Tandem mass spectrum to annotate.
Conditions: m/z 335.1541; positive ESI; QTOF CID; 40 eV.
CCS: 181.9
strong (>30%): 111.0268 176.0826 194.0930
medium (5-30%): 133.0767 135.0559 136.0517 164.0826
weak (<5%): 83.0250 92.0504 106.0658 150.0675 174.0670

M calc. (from [M+H]+): 335.1541 - 1.0073 = 334.1468 Da
formula_candidates=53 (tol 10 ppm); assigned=C16H22N4O2S; error=+1.4 ppm; rdbe=8
Main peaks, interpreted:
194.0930 C9H12N3O2+, loss of C7H11NS
176.0826 C9H10N3O+, loss of C7H13NOS
136.0517 C6H6N3O+, loss of C10H17NOS
135.0559 C7H7N2O+, loss of C9H16N2OS
111.0268 C6H7S+, loss of C10H16N4O2
Annotation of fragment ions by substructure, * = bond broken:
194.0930 *C(=O)Nc1cc(C2CCCO2)nn1C
135.0559 *c1cc(C2CCCO2)nn1*
111.0268 *Cc1ccc(C)s1
The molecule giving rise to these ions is Cc1ccc(CN(C)C(=O)Nc2cc(C3CCCO3)nn2C)s1 (C16H22N4O2S).
